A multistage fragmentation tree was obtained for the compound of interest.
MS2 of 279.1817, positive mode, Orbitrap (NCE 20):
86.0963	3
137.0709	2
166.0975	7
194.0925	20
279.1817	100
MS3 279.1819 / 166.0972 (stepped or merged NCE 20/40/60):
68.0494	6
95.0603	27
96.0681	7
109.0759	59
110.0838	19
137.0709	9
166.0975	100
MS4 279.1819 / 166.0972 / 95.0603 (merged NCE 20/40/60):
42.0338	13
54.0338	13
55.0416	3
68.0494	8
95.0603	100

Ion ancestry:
C14H23N4O2+, minus C6H11NO gives C8H12N3O+, minus C3H5NO gives C5H7N2+
Question: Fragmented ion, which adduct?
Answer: [M+H]+
Question: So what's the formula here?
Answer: C14H22N4O2
Question: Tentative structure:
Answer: Cn1cncc1CCC(=O)NCC(=O)N1CCCCC1
